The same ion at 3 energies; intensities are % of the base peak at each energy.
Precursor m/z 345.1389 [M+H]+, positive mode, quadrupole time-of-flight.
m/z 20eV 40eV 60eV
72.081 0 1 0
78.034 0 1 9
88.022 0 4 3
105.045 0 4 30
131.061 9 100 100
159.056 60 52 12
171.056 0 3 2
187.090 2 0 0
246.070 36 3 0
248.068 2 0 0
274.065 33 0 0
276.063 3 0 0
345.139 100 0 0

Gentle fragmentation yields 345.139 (C17H21N4O2S+) as the main ion, while stronger fragmentation makes 131.061 (C8H7N2+) the main ion.
1. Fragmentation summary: 274.065 C13H12N3O2S+, 246.070 C12H12N3OS+, 159.056 C9H7N2O+, 131.061 C8H7N2+, 105.045 C6H5N2+
2. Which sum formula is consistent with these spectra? C17H20N4O2S
3. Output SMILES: CN(C(=O)C1CSCN1C(=O)Cc1cn2ccccc2n1)C1CC1
